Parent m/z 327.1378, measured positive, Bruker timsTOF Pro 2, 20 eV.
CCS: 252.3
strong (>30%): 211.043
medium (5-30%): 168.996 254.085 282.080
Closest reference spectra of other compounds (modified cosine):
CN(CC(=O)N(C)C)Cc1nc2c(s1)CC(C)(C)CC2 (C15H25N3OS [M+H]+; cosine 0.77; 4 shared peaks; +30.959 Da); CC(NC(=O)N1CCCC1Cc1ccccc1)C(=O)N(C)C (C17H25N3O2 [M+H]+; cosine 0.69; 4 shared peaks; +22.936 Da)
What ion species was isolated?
[M+H]+
MONOISOTOPIC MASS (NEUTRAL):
326.1300
Neutral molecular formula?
C15H22N2O4S
Which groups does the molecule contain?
amide; sulfone; benzene ring
Inferred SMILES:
CC(NC(=O)c1ccccc1S(=O)(=O)C(C)C)C(=O)N(C)C
Proper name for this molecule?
N,N-dimethyl-2-{[2-(propane-2-sulfonyl)phenyl]formamido}propanamide
